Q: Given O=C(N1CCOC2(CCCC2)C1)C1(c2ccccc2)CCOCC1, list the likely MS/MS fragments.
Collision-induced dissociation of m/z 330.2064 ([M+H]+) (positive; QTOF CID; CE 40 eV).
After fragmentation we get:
strong (>30%): 91.0550 105.0709 117.0709 131.0863 143.0863 161.0970
medium (5-30%): 81.0704 83.0495 103.0554 115.0551 128.0634 133.0656 133.1019 142.1231
weak (<5%): 129.0715 330.2072
Ion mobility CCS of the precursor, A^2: 173.5
